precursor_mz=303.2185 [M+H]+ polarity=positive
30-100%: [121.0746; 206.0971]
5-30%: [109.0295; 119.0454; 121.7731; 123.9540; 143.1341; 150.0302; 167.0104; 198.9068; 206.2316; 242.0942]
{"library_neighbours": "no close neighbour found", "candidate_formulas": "C17H26N4O (+1.9 ppm), C17H34S2 (+3.4 ppm), C15H31N2O2P (-3.6 ppm), C16H31ClN2O (-4.2 ppm), C12H26F4N4 (+6.2 ppm); 9 CHNOPSFCl formulas within 10 ppm", "formula": "C17H26N4O", "groups": "amide; primary amine; pyrazole", "smiles": "Cn1ncc(C2CCC2)c1CNC(=O)C1CC2CC(N)C2C1", "instrument": "Bruker timsTOF Pro 2", "collision_energy": "20/40/60 eV combined", "ccs": "238.8"}
